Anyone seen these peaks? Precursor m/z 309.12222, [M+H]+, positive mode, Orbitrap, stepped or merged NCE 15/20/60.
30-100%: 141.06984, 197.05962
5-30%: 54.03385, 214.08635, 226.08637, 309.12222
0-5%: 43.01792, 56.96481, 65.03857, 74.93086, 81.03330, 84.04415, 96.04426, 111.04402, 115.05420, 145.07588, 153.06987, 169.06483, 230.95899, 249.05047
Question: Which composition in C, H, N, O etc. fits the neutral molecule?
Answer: C18H16N2O3
Question: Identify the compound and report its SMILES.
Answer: c1ccc(Oc2ccc(C(=O)NCc3cnoc3C)cc2)cc1
